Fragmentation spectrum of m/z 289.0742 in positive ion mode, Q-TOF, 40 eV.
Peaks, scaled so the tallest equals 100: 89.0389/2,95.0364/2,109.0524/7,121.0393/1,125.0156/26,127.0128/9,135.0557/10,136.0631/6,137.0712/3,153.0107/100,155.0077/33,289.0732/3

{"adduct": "[M+H]+", "neutral_mass": "288.0666", "precursor_ion": "C15H14ClN2O2+", "fragments": "153.0107 C8H6ClO+; 136.0631 C7H8N2O+; 135.0557 C7H7N2O+; 125.0156 C7H6Cl+", "diagnostic_ions": "125.0156 = chlorobenzyl", "formula": "C15H13ClN2O2", "rdbe": "10", "groups": "amide; benzene ring; pyridine; aryl chloride", "smiles": "Cc1cccc(C(=O)N2CCOc3ccncc32)c1Cl", "name": "4-(2-chloro-3-methylbenzoyl)-2H,3H,4H-pyrido[4,3-b][1,4]oxazine"}
